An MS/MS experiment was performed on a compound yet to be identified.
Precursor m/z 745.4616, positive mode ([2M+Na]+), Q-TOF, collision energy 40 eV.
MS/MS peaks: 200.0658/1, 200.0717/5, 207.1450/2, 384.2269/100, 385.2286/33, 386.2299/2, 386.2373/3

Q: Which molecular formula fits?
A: C20H31N3O3
Q: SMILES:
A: c1cc(CNC(=O)N2CCC(CN3CCOCC3)CC2)ccc1COC
